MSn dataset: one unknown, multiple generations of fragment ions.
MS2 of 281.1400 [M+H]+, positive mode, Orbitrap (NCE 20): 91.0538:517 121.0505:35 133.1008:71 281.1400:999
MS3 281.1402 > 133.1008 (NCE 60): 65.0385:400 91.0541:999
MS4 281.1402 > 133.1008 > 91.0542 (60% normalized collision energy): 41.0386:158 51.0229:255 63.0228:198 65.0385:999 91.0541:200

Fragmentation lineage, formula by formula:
C16H17N4O+ -(C6H4N4O)-> C10H13+ -(C3H6)-> C7H7+
Assigned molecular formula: C16H16N4O. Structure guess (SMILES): n1cccnc1-c1noc(C(CC)Cc2ccccc2)n1.
